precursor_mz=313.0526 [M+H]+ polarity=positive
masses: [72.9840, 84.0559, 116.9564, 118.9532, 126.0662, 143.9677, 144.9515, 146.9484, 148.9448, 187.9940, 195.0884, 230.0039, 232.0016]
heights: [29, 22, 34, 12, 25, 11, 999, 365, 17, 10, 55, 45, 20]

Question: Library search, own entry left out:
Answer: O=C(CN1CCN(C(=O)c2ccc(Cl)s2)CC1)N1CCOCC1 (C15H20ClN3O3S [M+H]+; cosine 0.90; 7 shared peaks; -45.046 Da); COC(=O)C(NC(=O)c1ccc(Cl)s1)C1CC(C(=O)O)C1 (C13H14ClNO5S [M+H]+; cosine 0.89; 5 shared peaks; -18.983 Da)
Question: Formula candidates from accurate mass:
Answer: C7H16ClF2N2O5P (-0.1 ppm), C12H13ClN4O2S (+1.8 ppm), C16H10FN2O2P (-3.4 ppm), C11H14F2O6S (-8.3 ppm); 83 CHNOPSFCl formulas within 10 ppm
Question: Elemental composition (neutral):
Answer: C12H13ClN4O2S
Question: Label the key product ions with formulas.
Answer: 230.0039 C9H9ClNO2S+; 195.0884 C8H11N4O2+; 144.9515 C5H2ClOS+
Question: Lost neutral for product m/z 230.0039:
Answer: C3H5N3
Question: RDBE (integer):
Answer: 8
Question: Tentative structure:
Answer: Cn1cnnc1C1CN(C(=O)c2ccc(Cl)s2)CCO1
Question: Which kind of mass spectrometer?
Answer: Bruker timsTOF Pro 2
Question: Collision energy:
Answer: 40 eV
Question: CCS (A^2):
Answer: 165.1
